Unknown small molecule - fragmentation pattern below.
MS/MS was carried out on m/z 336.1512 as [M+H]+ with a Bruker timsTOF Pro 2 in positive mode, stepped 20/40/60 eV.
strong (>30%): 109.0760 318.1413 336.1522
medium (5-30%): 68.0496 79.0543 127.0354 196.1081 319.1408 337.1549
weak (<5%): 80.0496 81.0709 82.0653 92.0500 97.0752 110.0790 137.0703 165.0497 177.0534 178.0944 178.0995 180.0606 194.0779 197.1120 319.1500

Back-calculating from [M+H]+, 336.1512 - 1.0073 yields a neutral mass of 335.1439 Da.
Taking C17H19F2N3O2 from the 44 candidates at 10 ppm (-1.8 ppm error, RDBE 9).
Fragments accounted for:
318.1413 C17H18F2N3O+, loss of water (H2O)
196.1081 C9H14N3O2+, loss of C8H6F2
127.0354 C7H5F2+, loss of C10H15N3O2
109.0760 C6H9N2+, loss of C11H11F2NO2
68.0496 C4H6N+, loss of C13H14F2N2O2
Conclusion: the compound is Cc1cc(C)n(CC(=O)N2CC(O)CC2c2ccc(F)c(F)c2)n1, formula C17H19F2N3O2.
